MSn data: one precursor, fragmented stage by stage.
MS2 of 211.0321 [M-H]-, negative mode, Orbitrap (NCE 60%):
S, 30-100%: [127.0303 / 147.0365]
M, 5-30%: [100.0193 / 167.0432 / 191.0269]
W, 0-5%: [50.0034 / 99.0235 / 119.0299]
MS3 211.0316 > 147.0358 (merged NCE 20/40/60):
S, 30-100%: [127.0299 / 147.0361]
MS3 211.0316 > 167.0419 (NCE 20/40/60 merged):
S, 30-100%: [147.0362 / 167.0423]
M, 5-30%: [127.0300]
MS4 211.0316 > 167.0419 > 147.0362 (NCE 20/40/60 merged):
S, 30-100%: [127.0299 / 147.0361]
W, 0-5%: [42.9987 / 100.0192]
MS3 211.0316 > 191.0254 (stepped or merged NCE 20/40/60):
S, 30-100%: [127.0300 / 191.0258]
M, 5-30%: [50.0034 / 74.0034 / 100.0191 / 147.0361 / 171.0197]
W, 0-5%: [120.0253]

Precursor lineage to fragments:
C9H5F2N2O2- -(CHFO2)-> C8H4FN2-
C9H5F2N2O2- -(CO2)-> C8H5F2N2- -(FH)-> C8H4FN2-
C9H5F2N2O2- -(FH)-> C9H4FN2O2-
1. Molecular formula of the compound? C9H6F2N2O2
2. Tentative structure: O=C(O)c1ccc2nc(C(F)F)[nH]c2c1
